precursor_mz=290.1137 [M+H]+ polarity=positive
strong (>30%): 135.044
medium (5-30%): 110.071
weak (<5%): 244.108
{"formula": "C14H15N3O4", "smiles": "COc1ccc(C(=O)NC(Cc2cnc[nH]2)C(=O)O)cc1", "instrument": "Orbitrap ID-X", "collision_energy": "NCE 30%"}
